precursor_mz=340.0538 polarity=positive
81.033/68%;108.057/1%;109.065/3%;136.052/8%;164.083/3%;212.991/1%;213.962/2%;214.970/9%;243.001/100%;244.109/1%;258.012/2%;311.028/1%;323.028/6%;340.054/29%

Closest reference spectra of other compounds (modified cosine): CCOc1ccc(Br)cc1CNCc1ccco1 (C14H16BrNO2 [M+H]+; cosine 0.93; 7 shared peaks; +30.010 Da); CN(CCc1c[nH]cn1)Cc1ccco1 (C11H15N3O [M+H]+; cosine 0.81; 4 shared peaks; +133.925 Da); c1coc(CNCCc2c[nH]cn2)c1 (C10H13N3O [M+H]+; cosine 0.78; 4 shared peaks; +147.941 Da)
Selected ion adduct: [M+H]+
What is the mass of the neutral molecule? 339.0470
Which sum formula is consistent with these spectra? C15H18BrNO3
Write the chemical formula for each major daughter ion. 243.001 C10H12BrO2+; 214.970 C8H8BrO2+; 81.033 C5H5O+
Connectivity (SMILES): CCOc1c(CNCc2ccco2)cc(Br)cc1OC
MS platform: Orbitrap ID-X
Collision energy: NCE 15
